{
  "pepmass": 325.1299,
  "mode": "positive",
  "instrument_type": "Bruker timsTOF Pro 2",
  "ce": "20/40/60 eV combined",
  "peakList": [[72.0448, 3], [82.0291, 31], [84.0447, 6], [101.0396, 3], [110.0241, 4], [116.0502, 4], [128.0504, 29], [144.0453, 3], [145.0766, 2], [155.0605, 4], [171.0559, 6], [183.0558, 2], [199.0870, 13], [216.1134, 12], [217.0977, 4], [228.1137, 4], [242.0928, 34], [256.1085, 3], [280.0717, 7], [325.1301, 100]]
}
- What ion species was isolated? [M+H]+
- Neutral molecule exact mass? 324.1222
- Determine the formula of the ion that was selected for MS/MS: C17H17N4O3+
- Propose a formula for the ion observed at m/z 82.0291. C4H4NO+
- what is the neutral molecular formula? C17H16N4O3
- Present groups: amide; benzene ring; pyridine
- In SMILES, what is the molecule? CCNC(=O)c1cc(NC(=O)c2cc(C)no2)nc2ccccc12
